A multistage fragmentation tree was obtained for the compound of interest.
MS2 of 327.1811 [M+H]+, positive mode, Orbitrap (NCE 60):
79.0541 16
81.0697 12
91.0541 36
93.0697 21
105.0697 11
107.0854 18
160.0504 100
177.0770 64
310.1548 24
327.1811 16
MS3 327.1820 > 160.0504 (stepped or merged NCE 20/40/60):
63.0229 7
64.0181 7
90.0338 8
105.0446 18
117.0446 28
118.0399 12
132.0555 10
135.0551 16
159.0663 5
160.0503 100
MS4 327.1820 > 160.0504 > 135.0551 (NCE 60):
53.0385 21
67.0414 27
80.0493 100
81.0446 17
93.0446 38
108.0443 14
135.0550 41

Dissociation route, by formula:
C18H23N4O2+ -(C10H17NO)-> C8H6N3O+
1. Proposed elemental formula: C18H22N4O2
2. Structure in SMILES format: C(N)(=O)c1cnc2[nH]ccc2c1NC1C2CC3CC1CC(O)(C3)C2
3. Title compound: Peficitinib
